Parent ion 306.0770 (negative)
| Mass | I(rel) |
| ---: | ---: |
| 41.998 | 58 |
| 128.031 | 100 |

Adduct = [M-H]-
Neutral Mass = 307.0842
Formula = C16H15F2NOS
Diagnostic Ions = 41.998 = cyanate
Smiles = O=C(Nc1ccc(F)c(F)c1)C1(c2cccs2)CCCC1
Instrument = Orbitrap ID-X
Collision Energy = 60% (normalized)
